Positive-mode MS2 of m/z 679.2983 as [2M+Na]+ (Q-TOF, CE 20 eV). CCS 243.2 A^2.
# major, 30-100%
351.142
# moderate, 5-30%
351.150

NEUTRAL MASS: 328.1535
FORMULA: C17H20N4O3
SMILES: O=C(Nc1cnn(CC2CCCO2)c1)NC1COc2ccccc21
NAME: 3-(2,3-dihydro-1-benzofuran-3-yl)-1-{1-[(oxolan-2-yl)methyl]-1H-pyrazol-4-yl}urea
